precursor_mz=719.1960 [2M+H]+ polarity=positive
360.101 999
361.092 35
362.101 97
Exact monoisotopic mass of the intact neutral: 359.0940. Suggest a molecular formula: C17H17N3O4S. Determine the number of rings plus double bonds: 11. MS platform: Bruker timsTOF Pro 2. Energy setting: 20 eV. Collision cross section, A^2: 264.8.
